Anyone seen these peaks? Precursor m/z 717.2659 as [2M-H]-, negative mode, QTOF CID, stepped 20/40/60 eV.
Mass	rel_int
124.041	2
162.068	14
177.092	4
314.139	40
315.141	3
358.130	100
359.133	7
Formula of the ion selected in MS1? C38H41N2O12-. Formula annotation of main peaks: 358.130 C19H20NO6-; 314.139 C18H20NO4-; 177.092 C11H13O2-; 162.068 C10H10O2-. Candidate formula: C19H21NO6. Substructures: carboxylic acid, amide, methoxy, benzene ring, furan. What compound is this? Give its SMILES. COc1cc2c(cc1OC)C(CC(=O)O)N(C(=O)c1ccoc1C)CC2.
